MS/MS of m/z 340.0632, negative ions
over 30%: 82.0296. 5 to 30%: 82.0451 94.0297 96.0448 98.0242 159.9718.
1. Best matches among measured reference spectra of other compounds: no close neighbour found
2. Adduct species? [M-H]-
3. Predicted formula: C15H17Cl2N3O2
4. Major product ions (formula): 159.9718 C6H4Cl2N-, 98.0242 C4H4NO2-, 96.0448 C5H6NO-, 94.0297 C5H4NO-, 82.0296 C4H4NO-
5. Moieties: amide; lactam; aniline nitrogen; benzene ring; pyrrolidine; aryl chloride
6. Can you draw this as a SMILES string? O=C1CC(C(=O)NC2CCN(c3ccc(Cl)cc3Cl)C2)CN1
7. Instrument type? Bruker timsTOF Pro 2
8. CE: 60 eV
9. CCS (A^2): 182.6
